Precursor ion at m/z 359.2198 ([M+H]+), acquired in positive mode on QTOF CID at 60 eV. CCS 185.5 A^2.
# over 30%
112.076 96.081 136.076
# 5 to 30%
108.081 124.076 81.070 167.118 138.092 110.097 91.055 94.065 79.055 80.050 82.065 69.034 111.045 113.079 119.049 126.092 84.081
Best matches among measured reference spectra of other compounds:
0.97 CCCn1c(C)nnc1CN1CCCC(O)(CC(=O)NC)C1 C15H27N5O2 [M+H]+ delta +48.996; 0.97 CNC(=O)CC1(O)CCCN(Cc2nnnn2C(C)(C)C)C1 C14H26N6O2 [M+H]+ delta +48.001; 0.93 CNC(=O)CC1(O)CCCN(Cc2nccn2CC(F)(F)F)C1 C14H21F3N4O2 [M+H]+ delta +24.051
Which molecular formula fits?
C18H26N6O2
Major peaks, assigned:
136.076 C8H10NO+, 124.076 C7H10NO+, 112.076 C6H10NO+, 108.081 C7H10N+, 96.081 C6H10N+
SMILES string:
CNC(=O)CC1(O)CCCN(Cc2nnnn2-c2c(C)cccc2C)C1
